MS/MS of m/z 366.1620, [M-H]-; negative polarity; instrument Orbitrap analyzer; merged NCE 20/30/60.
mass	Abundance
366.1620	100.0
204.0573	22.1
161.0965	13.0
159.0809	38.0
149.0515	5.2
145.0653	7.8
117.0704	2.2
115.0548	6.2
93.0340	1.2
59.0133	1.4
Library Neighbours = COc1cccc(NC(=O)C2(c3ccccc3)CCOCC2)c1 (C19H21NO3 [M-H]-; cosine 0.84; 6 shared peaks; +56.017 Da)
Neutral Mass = 367.1696
Formula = C21H22FN3O2
Fragments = 161.0965 C11H13O-, 159.0809 C11H11O-, 145.0653 C10H9O-
Smiles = Cn1c(CNC(=O)C2(c3ccccc3)CCOCC2)nc2cc(F)ccc21
